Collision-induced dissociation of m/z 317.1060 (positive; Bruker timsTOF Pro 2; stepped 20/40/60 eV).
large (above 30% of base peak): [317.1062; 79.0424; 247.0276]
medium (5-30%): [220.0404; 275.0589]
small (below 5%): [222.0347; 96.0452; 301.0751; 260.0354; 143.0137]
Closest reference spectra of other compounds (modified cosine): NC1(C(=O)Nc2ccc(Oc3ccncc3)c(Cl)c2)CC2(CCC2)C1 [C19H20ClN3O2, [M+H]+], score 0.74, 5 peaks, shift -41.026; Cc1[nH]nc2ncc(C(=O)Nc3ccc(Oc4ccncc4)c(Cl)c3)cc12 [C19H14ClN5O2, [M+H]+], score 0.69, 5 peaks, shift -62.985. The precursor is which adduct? [M+H]+. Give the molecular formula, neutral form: C17H17ClN2O2. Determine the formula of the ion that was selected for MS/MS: C17H18ClN2O2+. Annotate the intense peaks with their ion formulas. 275.0589 C14H12ClN2O2+, 247.0276 C12H8ClN2O2+, 220.0404 C14H6NO2+, 79.0424 C5H5N+. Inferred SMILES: c1cc(Oc2ccc(NC(=O)C(C)C3CC3)cc2Cl)ccn1.
